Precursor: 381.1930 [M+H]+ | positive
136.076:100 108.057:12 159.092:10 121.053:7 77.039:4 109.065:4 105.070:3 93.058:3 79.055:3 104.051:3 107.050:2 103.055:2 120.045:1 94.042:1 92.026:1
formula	C21H24N4O3
smiles	CCc1ccc(-c2noc(CN(C)CC(=O)Nc3cccc(OC)c3)n2)cc1
instrument	Bruker timsTOF Pro 2
collision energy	60 eV
ccs	199.4
